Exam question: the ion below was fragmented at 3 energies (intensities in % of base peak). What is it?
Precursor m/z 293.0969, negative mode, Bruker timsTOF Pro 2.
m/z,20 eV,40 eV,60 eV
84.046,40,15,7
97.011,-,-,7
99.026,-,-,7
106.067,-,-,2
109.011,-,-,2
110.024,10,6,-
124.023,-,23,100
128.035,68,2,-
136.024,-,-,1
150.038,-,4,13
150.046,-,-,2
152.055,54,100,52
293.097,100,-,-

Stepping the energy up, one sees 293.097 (C14H17N2O3S-) lose its lead to 124.023 (C6H6NS-).
Q: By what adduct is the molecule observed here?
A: [M-H]-
Q: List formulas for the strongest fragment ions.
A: 152.055 C8H10NS-; 150.038 C8H8NS-; 128.035 C5H6NO3-; 124.023 C6H6NS-; 84.046 C4H6NO-
Q: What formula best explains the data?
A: C14H18N2O3S
Q: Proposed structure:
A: O=C(O)C1CC1C(=O)NCCc1nc2c(s1)CCCC2
